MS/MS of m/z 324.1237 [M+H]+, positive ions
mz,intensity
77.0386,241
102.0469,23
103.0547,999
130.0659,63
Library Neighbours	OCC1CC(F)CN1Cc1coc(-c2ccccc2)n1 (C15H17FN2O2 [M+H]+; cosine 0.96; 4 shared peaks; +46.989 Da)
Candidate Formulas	C13H23Cl2N3O2 (-1.0 ppm), C19H17NO4 (+2.1 ppm), C7H20F3N7S2 (-2.9 ppm), C12H19F6NS (+6.8 ppm), C11H19ClF5N3 (-7.3 ppm); 51 CHNOPSFCl formulas within 10 ppm
Formula	C19H17NO4
Precursor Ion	C19H18NO4+
Fragments	130.0659 C9H8N+; 103.0547 C8H7+; 77.0386 C6H5+
Diagnostic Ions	77.0386 = phenyl
Rdbe	12
Smiles	O=C(O)CCc1ccc(OCc2coc(-c3ccccc3)n2)cc1
Instrument	Bruker timsTOF Pro 2
Collision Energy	60 eV
Ccs	168.6
